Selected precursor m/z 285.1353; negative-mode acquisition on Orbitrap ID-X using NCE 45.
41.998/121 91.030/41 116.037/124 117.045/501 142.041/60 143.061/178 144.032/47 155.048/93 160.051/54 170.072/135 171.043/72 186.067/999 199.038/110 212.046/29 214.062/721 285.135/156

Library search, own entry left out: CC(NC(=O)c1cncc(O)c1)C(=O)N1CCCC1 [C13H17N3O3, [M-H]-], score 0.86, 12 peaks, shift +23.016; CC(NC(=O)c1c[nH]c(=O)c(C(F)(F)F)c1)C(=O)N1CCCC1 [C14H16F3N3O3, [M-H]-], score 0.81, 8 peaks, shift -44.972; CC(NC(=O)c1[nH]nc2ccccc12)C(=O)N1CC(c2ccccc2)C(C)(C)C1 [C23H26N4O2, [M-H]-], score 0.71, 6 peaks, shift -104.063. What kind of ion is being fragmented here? [M-H]-. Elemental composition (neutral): C15H18N4O2. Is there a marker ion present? 41.998 = cyanate. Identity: N-[1-oxo-1-(pyrrolidin-1-yl)propan-2-yl]-1H-indazole-6-carboxamide. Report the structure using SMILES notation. CC(NC(=O)c1ccc2cn[nH]c2c1)C(=O)N1CCCC1.
